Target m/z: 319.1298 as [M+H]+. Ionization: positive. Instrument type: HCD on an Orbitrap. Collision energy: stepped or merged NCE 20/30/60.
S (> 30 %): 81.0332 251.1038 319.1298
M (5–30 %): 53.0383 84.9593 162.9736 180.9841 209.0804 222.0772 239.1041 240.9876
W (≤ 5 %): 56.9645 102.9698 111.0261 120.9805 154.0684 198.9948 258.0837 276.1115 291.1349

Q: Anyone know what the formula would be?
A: C17H14N6O
Q: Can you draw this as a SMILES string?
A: c1ccc(Nc2nc(NCc3ccco3)nc3nccnc23)cc1
